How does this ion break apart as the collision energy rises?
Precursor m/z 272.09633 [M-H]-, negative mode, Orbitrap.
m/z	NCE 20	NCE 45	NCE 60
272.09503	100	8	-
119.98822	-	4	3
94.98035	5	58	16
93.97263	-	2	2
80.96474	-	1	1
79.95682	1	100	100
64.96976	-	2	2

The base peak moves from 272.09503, C12H18NO4S-, at the lowest energy to 79.95682, O3S-, at the highest.
{"formula": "C12H19NO4S", "class": "Benzene and substituted derivatives / Toluenes", "smiles": "C(C)N(CC(O)CS(=O)(=O)O)c1cccc(C)c1"}
